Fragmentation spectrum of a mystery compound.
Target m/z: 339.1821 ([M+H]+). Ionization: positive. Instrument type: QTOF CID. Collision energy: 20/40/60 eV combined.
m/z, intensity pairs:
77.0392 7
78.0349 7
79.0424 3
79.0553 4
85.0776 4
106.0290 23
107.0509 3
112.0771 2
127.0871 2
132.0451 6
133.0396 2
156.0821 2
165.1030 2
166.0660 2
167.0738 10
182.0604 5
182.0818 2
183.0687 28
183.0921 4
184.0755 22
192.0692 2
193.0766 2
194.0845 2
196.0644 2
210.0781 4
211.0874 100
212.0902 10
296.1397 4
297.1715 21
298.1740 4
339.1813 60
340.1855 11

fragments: 297.1715 C17H21N4O+; 211.0874 C13H11N2O+; 184.0755 C12H10NO+; 106.0290 C6H4NO+; 78.0349 C5H4N+
diagnostic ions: 77.0392 = phenyl
formula: C19H22N4O2
groups: amide; tertiary amine; benzene ring; pyridine; piperazine
smiles: CC(=O)N1CCN(Cc2cccc(NC(=O)c3ccncc3)c2)CC1
